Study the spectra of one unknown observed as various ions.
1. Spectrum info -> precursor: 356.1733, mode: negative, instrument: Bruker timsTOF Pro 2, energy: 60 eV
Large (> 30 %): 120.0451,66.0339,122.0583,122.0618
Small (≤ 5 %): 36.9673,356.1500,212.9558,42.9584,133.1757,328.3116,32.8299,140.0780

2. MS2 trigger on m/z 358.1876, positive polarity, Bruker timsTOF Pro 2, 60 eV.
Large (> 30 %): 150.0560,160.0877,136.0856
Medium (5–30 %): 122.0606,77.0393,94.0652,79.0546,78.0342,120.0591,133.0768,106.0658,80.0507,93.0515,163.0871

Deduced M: 357.1806 from 356.1733 as [M-H]-; 357.1803 from 358.1876 as [M+H]+.
Neutral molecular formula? C18H23N5O3
Major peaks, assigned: from the [M+H]+ precursor, 160.0877 C9H10N3+; 150.0560 C8H8NO2+; 122.0606 C7H8NO+; 94.0652 C6H8N+; 78.0342 C5H4N+
Deduced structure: n1[nH]c(C2CC(OC)CN2C(=O)c2noc3c2CCCC3)nc1C1CC1
